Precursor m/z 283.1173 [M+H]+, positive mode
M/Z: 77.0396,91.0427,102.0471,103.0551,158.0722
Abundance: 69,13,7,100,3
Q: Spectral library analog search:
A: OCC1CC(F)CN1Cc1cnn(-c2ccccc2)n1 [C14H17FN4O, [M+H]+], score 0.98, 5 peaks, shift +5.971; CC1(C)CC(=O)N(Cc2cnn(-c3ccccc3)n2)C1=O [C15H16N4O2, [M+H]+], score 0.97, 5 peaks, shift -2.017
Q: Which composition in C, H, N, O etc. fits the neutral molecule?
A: C13H13F3N4
Q: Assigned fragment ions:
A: 77.0396 C6H5+
Q: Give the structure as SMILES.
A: FC(F)(F)C1CN(Cc2cnn(-c3ccccc3)n2)C1
Q: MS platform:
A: Bruker timsTOF Pro 2
Q: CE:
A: 60 eV
Q: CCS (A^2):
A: 164.0
